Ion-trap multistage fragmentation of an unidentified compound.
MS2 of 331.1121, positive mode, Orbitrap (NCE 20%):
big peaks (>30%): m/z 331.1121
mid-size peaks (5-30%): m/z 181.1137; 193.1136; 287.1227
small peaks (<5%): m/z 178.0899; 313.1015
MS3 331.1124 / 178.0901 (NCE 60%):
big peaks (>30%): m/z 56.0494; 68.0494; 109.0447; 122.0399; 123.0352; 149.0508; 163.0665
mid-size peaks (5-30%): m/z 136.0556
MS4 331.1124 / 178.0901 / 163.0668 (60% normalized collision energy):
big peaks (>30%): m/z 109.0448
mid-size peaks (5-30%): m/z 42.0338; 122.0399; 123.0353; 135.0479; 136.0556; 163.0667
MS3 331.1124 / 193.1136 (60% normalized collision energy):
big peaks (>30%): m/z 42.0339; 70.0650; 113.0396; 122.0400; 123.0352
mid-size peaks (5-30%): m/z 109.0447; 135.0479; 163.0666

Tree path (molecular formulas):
C14H20FN2O4S+, minus C7H4FNO2 gives C7H16NO2S+, minus CH3 gives C6H13NO2S+
C14H20FN2O4S+, minus C3H6O4S gives C11H14FN2+
What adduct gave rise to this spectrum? [M+H]+
Write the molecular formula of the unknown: C14H19FN2O4S
In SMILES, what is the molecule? O=C(O)CS(=O)(=O)CCN1CCN(c2ccc(F)cc2)CC1
